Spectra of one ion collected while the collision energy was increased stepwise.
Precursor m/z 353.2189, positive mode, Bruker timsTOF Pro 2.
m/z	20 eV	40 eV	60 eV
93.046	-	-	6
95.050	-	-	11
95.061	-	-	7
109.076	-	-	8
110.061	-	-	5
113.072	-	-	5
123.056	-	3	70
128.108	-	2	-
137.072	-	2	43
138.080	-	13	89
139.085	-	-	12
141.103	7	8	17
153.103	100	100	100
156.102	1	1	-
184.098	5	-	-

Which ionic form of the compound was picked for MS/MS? [M+H]+
What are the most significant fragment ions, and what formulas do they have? 153.103 C8H13N2O+, 141.103 C7H13N2O+, 138.080 C7H10N2O+, 137.072 C7H9N2O+, 123.056 C6H7N2O+, 95.050 C6H7O+
Neutral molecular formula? C17H28N4O4
Annotated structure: CCc1nn(C)c(OC)c1CNC(=O)CN1CCCCC(OC)C1=O
